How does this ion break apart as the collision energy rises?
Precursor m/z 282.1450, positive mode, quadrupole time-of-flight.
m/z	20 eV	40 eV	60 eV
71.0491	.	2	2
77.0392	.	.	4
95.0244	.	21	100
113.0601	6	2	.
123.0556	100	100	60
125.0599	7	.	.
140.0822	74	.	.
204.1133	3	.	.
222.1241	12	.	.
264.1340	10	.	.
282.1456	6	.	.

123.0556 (C6H7N2O+) is most intense at low collision energy but is overtaken by 95.0244 (C4H3N2O+) at high collision energy.
Ionized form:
[M+H]+
What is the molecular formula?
C13H19N3O4
Known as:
2-[4-(1-ethyl-1H-pyrazole-3-amido)oxan-4-yl]acetic acid
Molecular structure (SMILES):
CCn1ccc(C(=O)NC2(CC(=O)O)CCOCC2)n1
